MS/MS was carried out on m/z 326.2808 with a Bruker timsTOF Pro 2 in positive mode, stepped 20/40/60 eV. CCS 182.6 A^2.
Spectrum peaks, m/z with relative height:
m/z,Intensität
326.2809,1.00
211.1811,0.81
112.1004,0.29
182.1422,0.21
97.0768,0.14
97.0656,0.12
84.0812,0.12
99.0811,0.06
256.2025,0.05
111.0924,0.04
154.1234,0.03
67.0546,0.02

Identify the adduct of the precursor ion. [M+H]+. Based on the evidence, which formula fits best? C18H35N3O2. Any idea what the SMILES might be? CCC(C)(C)NC(=O)C(C)N1CCN(CC2CCOCC2)CC1.
